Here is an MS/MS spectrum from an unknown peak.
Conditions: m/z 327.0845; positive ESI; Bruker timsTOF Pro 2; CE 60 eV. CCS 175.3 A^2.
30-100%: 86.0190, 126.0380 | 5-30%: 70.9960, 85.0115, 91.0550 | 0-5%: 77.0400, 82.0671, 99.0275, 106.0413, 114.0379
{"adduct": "[M+H]+", "neutral_mass": "326.0759", "precursor_ion": "C14H19N2O3S2+", "fragments": "126.0380 C6H8NS+, 91.0550 C7H7+", "diagnostic_ions": "77.0400 = phenyl", "formula": "C14H18N2O3S2", "rdbe": "7", "groups": "methoxy; sulfonamide; benzene ring; thiazole", "smiles": "Cc1sc(CNS(=O)(=O)c2cc(C)ccc2OC)nc1C", "name": "N-[(4,5-dimethyl-1,3-thiazol-2-yl)methyl]-2-methoxy-5-methylbenzene-1-sulfonamide"}
